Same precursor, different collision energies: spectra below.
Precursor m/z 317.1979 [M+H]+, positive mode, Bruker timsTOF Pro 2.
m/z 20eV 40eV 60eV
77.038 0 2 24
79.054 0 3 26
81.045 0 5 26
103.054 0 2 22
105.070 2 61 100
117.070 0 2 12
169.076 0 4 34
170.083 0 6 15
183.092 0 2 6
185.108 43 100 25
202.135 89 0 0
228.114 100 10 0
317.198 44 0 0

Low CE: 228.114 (C13H14N3O+) most intense. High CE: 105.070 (C8H9+) most intense.
1. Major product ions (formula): 228.114 C13H14N3O+; 202.135 C12H16N3+; 185.108 C12H13N2+; 169.076 C11H9N2+; 105.070 C8H9+; 103.054 C8H7+; 81.045 C4H5N2+; 79.054 C6H7+
2. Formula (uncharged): C17H24N4O2
3. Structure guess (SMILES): CC(C)(O)CNC(=O)NCc1nccn1CCc1ccccc1
